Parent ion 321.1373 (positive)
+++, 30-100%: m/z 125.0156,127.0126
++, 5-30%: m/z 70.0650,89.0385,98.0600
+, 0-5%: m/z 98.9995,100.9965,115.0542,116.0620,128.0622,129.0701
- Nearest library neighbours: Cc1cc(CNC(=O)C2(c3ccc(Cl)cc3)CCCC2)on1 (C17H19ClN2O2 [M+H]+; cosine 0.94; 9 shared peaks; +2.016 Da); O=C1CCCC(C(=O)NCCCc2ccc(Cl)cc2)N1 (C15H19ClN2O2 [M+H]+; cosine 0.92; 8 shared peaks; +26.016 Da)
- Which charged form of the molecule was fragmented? [M+H]+
- Neutral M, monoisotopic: 320.1292
- Empirical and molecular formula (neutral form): C17H21ClN2O2
- Which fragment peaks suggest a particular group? 125.0156 = chlorobenzyl
- Candidate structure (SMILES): O=C1CCCC(C(=O)NCC2(c3ccc(Cl)cc3)CCC2)N1
- Instrument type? Bruker timsTOF Pro 2
- Which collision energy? 60 eV
- CCS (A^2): 169.3
